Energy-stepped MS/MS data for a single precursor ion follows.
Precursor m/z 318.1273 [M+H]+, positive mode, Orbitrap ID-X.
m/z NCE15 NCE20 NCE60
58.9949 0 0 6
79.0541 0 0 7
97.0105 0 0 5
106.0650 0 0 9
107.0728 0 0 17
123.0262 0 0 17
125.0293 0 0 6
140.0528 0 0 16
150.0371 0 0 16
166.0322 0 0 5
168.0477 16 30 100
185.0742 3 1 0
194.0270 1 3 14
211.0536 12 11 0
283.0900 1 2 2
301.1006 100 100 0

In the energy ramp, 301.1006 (C16H17N2O2S+) starts as the base peak and 168.0477 (C8H10NOS+) ends as it.
- Which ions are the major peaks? 301.1006 C16H17N2O2S+; 211.0536 C9H11N2O2S+; 194.0270 C9H8NO2S+; 168.0477 C8H10NOS+; 150.0371 C8H8NS+; 140.0528 C7H10NS+; 123.0262 C7H7S+; 107.0728 C7H9N+
- MolecularFormula: C16H19N3O2S
- Enter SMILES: CCc1c(C)sc(NC(=O)Nc2ccc(C)cc2)c1C(N)=O
